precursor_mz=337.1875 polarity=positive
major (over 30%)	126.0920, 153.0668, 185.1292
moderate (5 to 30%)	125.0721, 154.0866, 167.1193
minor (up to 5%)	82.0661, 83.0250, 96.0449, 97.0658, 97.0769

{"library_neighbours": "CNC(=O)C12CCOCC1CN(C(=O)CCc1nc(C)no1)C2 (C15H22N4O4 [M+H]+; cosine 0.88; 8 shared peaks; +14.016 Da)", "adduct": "[M+H]+", "candidate_formulas": "C16H24N4O4 (+1.4 ppm), C14H29N2O5P (-3.5 ppm), C15H29ClN2O4 (-4.1 ppm), C10H25N8O3P (+4.5 ppm); 28 CHNOPSFCl formulas within 10 ppm", "formula": "C16H24N4O4", "fragments": "185.1292 C9H17N2O2+; 167.1193 C9H15N2O+; 154.0866 C8H12NO2+; 153.0668 C7H9N2O2+; 126.0920 C7H12NO+; 125.0721 C6H9N2O+; 97.0769 C5H9N2+; 82.0661 C5H8N+", "smiles": "CNC(=O)C12CCOCC1CN(C(=O)CCCc1nc(C)no1)C2", "instrument": "Bruker timsTOF Pro 2", "collision_energy": "40 eV", "ccs": "179.4"}
